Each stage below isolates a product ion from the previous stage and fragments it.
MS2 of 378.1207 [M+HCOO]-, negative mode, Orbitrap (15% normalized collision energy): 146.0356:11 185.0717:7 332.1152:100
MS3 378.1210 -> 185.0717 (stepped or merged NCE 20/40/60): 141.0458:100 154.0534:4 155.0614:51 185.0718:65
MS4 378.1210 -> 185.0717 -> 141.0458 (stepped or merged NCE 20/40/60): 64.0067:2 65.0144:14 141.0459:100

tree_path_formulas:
C19H16N5O4- -(C8H7N3O3)-> C11H9N2O- -(C2H4O)-> C9H5N2-
{"formula": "C18H15N5O2", "smiles": "O=C(NCCn1nnc2ccccc2c1=O)c1c[nH]c2ccccc12"}
